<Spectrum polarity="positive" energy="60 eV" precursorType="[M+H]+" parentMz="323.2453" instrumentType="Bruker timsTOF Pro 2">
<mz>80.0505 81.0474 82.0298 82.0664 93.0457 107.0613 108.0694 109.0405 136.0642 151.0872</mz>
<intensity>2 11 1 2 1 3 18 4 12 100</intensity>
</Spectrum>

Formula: C17H30N4O2
Smiles: CC(C)c1cc(C(=O)N2CCN(CC(C)(C)O)CC2C)n(C)n1
Name: 2-methyl-1-{3-methyl-4-[1-methyl-3-(propan-2-yl)-1H-pyrazole-5-carbonyl]piperazin-1-yl}propan-2-ol
